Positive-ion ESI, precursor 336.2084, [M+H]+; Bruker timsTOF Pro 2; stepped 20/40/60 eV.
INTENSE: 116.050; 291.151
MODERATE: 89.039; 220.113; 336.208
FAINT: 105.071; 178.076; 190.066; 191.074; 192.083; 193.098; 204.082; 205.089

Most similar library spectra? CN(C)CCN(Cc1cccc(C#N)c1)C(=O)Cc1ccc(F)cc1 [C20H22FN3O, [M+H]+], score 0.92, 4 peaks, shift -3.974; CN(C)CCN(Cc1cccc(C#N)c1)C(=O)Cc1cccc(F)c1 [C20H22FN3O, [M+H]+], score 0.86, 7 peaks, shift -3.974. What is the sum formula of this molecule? C21H25N3O. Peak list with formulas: 291.151 C19H19N2O+, 220.113 C16H14N+, 116.050 C8H6N+. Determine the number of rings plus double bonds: 11. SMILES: Cc1cccc(CC(=O)N(CCN(C)C)Cc2cccc(C#N)c2)c1.
